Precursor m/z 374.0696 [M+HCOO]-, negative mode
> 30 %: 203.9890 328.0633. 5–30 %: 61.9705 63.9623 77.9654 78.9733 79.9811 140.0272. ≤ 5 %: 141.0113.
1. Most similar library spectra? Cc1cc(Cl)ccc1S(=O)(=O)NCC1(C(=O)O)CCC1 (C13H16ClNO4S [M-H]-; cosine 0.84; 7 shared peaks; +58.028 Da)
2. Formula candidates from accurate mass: C12H16ClN5O2S (+0.2 ppm), C17H15NO4S (-2.4 ppm), C15H9F2N5O2 (-3.1 ppm); 40 CHNOPSFCl formulas within 5 ppm
3. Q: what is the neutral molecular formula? C12H16ClN5O2S
4. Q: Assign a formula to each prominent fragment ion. 328.0633 C12H15ClN5O2S-, 203.9890 C7H7ClNO2S-, 79.9811 H2NO2S-, 78.9733 HNO2S-, 77.9654 NO2S-, 63.9623 O2S-, 61.9705 NOS-
5. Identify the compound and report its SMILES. O=S(=O)(NCc1nc(N(C)C)n[nH]1)c1ccc(Cl)c(C)c1
6. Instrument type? Orbitrap ID-X, MSn scans merged into one pseudo-MS2
7. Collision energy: stepped or merged NCE 15/20/40/60
